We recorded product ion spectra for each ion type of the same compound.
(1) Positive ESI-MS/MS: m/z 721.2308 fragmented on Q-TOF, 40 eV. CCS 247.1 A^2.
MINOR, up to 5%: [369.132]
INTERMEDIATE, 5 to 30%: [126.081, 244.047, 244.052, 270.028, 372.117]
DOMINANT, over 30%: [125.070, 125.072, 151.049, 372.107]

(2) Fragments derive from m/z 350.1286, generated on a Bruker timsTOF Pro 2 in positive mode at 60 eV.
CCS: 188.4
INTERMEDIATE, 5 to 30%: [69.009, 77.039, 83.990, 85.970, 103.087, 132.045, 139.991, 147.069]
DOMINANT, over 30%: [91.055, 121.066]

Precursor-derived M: 349.1208 from 721.2308 as [2M+Na]+, 349.1213 from 350.1286 as [M+H]+.
Provide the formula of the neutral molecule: C15H19N5O3S
Peak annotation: from the [M+H]+ precursor, 139.991 C4H2N3OS+; 121.066 C8H9O+; 91.055 C7H7+; 77.039 C6H5+; 69.009 C2HN2O+
Tentative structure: O=C(NCC(=O)NCC)Nc1nnc(Cc2cccc(OC)c2)s1
